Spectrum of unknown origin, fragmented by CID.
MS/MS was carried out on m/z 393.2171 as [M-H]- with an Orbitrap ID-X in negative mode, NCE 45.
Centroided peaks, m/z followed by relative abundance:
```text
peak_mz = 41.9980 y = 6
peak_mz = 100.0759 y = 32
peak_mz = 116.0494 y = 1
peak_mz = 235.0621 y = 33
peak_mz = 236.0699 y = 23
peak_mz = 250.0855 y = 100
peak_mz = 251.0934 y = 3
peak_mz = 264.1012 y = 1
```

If [M-H]- is correct, the neutral compound is 393.2171 + 1.0073 = 394.2244 Da.
We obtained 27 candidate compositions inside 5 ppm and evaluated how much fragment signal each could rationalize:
C19H31ClN6O -1.0 ppm, 100%
C14H28F2N8O3 -2.2 ppm, 81%
C24H30N2O3 -3.2 ppm, 100%
Result: C24H30N2O3 (-3.2 ppm, RDBE 11). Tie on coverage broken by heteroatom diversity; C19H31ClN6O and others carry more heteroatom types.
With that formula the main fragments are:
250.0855 C16H12NO2-, loss of C8H17NO
100.0759 C5H10NO-, loss of C19H19NO2
41.9980 CNO-, loss of C23H29NO2; cyanate
Observed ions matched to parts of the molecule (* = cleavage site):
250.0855 *Oc1ccc(C(*)c2c[nH]c3ccccc23)cc1OC
100.0759 *NC(=O)CC(C)C
Formula C24H30N2O3 - structure CCOc1ccc(C(CNC(=O)CC(C)C)c2c[nH]c3ccccc23)cc1OC.
Some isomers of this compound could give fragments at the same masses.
